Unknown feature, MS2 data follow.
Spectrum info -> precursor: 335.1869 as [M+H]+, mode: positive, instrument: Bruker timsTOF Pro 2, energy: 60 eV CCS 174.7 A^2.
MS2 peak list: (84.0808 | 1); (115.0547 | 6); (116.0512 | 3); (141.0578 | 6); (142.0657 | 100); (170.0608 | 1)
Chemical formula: C20H22N4O
Candidate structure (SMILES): Cc1cnn(CC2CCCN2C(=O)Cc2cccc3cccnc23)c1
